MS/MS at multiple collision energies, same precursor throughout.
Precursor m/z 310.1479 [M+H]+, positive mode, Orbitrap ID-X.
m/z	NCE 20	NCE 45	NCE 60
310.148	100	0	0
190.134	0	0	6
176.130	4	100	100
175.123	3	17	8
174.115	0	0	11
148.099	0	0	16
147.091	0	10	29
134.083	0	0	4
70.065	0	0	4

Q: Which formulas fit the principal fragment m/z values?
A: 175.123 C11H15N2+; 147.091 C9H11N2+
Q: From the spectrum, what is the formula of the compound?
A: C14H17F2N5O
Q: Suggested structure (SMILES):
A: Cc1cc(CNc2nnc(C(F)F)o2)cc(N2CCCC2)n1
